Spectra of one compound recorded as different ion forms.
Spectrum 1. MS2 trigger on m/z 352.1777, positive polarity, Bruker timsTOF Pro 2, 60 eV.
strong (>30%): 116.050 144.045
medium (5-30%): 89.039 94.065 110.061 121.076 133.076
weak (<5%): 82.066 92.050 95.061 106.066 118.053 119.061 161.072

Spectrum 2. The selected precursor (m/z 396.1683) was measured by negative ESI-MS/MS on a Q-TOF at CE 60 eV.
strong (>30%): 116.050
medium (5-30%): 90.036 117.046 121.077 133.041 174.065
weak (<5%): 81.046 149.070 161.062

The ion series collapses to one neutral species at 351.1704 from 352.1777 as [M+H]+; 351.1701 from 396.1683 as [M+HCOO]-.
Elemental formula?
C19H21N5O2
Write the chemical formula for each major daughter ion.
from the [M+HCOO]- precursor, 174.065 C9H8N3O-; 133.041 C7H5N2O-; 121.077 C7H9N2-; 117.046 C7H5N2-; 116.050 C8H6N-
Best-matching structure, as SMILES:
CN1C(=O)CC(CNC(=O)c2cc3ccccn3c2)C1c1cnn(C)c1
Compound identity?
N-{[(2R,3S)-1-methyl-2-(1-methyl-1H-pyrazol-4-yl)-5-oxopyrrolidin-3-yl]methyl}indolizine-2-carboxamide
